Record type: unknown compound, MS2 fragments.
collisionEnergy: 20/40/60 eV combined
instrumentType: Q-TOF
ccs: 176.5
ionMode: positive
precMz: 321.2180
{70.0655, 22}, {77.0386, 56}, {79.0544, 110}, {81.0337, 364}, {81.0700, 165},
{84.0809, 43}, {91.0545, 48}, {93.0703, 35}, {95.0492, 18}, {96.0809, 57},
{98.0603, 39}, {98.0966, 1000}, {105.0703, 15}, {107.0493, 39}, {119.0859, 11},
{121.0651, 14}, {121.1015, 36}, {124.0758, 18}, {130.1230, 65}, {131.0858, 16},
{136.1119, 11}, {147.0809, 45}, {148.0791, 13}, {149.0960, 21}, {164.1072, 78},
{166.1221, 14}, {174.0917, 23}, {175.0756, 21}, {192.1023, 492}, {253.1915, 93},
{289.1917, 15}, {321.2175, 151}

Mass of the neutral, [M+H]+ basis: 321.2180 - 1.0073 = 320.2107 Da
Candidates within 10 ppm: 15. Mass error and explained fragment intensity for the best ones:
C11H28N8OS +0.1 ppm, 67%
C18H28N2O3 +2.3 ppm, 99%
C12H29N6O2P +5.5 ppm, 69%
C11H25FN8O2 +7.1 ppm, 69%
The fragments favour C18H28N2O3 (+2.3 ppm; RDBE 6).
Can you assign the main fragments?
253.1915 C14H25N2O2+, loss of C4H4O
192.1023 C11H14NO2+, loss of C7H15NO
164.1072 C10H14NO+, loss of C8H15NO2
130.1230 C7H16NO+, loss of C11H13NO2
98.0966 C6H12N+, loss of C12H17NO3
96.0809 C6H10N+, loss of C12H19NO3
81.0700 C6H9+, loss of C12H20N2O3
81.0337 C5H5O+, loss of C13H24N2O2
79.0544 C6H7+, loss of C12H22N2O3
What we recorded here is 2-(furan-2-yl)-N-(4-methoxycyclohexyl)azepane-1-carboxamide, with formula C18H28N2O3 and SMILES COC1CCC(NC(=O)N2CCCCCC2c2ccco2)CC1.
